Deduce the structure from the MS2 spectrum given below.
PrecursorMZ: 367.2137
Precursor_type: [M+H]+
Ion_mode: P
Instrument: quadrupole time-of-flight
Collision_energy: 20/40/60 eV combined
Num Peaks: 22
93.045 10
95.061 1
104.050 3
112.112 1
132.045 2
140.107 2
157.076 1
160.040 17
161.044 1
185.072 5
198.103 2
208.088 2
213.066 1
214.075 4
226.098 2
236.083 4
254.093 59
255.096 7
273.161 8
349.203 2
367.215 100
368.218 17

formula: C21H26N4O2
name: N-[5-(3,5-dimethylpiperidine-1-carbonyl)-2-methylphenyl]-2-methylpyrimidine-4-carboxamide
smiles: CC1CC(C)CN(C(=O)c2ccc(C)c(NC(=O)c3ccnc(C)n3)c2)C1
